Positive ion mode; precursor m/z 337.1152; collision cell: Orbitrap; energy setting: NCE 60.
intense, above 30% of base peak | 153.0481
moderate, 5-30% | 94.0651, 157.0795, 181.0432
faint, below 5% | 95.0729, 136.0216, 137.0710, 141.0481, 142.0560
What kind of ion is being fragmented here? [M+H]+
What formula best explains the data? C15H20N4OS2
Which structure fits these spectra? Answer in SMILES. Cc1cc(C)nc(SCC(=O)Nc2nc(C(C)(C)C)cs2)n1
What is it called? N-(4-tert-butyl-1,3-thiazol-2-yl)-2-[(4,6-dimethyl-2-pyrimidinyl)sulfanyl]acetamide
